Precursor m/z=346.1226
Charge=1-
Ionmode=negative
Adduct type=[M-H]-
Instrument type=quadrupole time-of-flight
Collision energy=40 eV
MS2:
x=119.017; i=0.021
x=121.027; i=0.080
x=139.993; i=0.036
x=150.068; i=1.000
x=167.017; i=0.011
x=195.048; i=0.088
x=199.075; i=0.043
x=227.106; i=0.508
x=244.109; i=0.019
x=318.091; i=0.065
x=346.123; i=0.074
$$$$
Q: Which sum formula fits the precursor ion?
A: C17H20N3O3S-
Q: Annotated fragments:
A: 318.091 C15H16N3O3S-; 195.048 C10H11O2S-; 150.068 C7H8N3O-
Q: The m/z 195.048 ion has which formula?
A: C10H11O2S-
Q: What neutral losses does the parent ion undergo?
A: C2H4 (ethylene) to 318.091
Q: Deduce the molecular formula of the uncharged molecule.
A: C17H21N3O3S
Q: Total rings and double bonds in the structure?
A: 9
Q: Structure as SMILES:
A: CCCc1cc(NC(=O)c2ccc(S(=O)(=O)C3CCC3)cc2)n[nH]1
